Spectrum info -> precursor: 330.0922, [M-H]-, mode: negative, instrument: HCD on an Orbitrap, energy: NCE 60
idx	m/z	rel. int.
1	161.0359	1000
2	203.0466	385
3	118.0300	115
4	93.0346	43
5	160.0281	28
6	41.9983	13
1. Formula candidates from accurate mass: C16H14F5NO (-0.2 ppm), C12H20ClF2NO5 (-1.0 ppm), C10H16F3N3O6 (+1.1 ppm), C16H17N3O3S (+1.3 ppm), C11H18ClN7OS (+3.8 ppm); 33 CHNOPSFCl formulas within 5 ppm
2. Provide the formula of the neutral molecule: C16H17N3O3S
3. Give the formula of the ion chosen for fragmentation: C16H16N3O3S-
4. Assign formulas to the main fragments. 118.0300 C7H4NO-; 93.0346 C6H5O-
5. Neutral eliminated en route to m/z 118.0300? C9H12N2O2S
6. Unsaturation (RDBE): 10
7. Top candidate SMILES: CC(=O)Oc1cccc(C(=O)Nc2nnc(C3CCCC3)s2)c1
